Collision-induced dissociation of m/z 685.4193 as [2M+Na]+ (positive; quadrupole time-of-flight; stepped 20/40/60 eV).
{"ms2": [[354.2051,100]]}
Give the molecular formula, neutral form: C20H29NO3. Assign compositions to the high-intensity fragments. 354.2051 C20H29NNaO3+.
